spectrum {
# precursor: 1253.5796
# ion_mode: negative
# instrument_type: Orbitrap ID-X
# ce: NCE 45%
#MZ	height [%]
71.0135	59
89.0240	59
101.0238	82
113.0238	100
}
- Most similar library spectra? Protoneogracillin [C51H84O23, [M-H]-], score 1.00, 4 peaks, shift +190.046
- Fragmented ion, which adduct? [M-H]-
- What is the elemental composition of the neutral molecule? C58H94O29
- Can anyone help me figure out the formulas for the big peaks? 113.0238 C5H5O3-, 101.0238 C4H5O3-, 89.0240 C3H5O3-, 71.0135 C3H3O2-
- Chemical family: Lipids and lipid-like molecules / Prenol lipids
- What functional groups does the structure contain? ester, alcohol, glycoside
- Name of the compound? Deapi-platycodin D3
- Propose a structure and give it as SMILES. CC1OC(OC2C(OC(=O)C34CCC(C)(C)CC3C3=CCC5C6(C)CC(O)C(OC7OC(COC8OC(CO)C(O)C(O)C8O)C(O)C(O)C7O)C(CO)(CO)C6CCC5(C)C3(C)CC4O)OCC(O)C2O)C(O)C(O)C1OC1OCC(O)C(O)C1O
